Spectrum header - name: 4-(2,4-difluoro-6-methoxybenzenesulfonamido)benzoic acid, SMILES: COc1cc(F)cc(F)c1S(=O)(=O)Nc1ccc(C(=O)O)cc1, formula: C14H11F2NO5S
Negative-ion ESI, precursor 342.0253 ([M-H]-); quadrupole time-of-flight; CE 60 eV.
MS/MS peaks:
MZ 91.042 INT 13 "C6H5N-", MZ 93.015 INT 43 "C6H2F-", MZ 113.021 INT 15 "C6H3F2-", MZ 123.013 INT 23, MZ 128.008 INT 15 "C6H2F2O-", MZ 151.043 INT 53, MZ 164.050 INT 22, MZ 171.048 INT 17, MZ 179.038 INT 34, MZ 184.057 INT 47, MZ 199.044 INT 100, MZ 212.050 INT 21
Collision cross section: 169.3
